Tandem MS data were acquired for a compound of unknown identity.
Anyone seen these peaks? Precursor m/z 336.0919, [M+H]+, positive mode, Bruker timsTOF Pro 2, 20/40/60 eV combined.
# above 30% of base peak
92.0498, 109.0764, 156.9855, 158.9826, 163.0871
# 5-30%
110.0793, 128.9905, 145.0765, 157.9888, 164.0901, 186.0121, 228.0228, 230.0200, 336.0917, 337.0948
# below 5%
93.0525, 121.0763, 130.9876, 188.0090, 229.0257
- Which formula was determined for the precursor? C16H16ClFN3O2+
- What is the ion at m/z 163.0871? C9H11N2O+
- What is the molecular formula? C16H15ClFN3O2
- Which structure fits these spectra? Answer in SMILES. Cc1ccc(NC(=O)CCNC(=O)c2ccc(Cl)cc2F)nc1
